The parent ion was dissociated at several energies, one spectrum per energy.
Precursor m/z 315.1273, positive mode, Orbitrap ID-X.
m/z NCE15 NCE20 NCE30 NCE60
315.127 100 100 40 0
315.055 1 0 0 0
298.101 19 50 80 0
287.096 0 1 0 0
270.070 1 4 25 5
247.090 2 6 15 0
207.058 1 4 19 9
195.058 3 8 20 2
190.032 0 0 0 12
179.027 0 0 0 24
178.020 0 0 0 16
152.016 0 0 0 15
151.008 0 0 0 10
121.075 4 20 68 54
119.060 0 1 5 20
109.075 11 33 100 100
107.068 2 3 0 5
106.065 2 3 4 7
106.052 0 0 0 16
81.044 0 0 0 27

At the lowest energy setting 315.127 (C16H19N4OS+) is the base peak; at the highest, 109.075 (C6H9N2+) is.
Which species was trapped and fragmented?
[M+H]+
Major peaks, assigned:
298.101 C16H16N3OS+, 270.070 C14H12N3OS+, 247.090 C13H15N2OS+, 207.058 C10H11N2OS+, 195.058 C9H11N2OS+, 190.032 C10H8NOS+, 179.027 C8H7N2OS+, 178.020 C8H6N2OS+
MolecularFormula:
C16H18N4OS
Write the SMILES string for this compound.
O(CC)c1ccc2nc(N3CC(Cn4ccnc4)C3)sc2c1
